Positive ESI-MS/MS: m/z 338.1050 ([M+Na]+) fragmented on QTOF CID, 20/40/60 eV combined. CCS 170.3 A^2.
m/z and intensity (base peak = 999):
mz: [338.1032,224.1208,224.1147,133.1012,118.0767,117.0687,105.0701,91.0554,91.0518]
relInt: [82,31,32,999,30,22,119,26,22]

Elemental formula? C15H17N5OS. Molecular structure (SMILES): Cc1cc(C)c(CSc2nnc(Cn3cncn3)o2)c(C)c1. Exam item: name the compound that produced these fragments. 2-[(1H-1,2,4-triazol-1-yl)methyl]-5-{[(2,4,6-trimethylphenyl)methyl]sulfanyl}-1,3,4-oxadiazole.
